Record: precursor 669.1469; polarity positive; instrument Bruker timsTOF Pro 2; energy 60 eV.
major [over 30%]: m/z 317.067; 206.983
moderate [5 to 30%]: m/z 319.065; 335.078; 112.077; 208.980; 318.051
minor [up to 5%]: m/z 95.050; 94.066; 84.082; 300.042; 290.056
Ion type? [2M+H]+. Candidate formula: C14H14ClF3N2O2. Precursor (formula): C28H29Cl2F6N4O4+. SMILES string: c1c(C(=O)NCC2CCCC(=O)N2)ccc(Cl)c1C(F)(F)F.
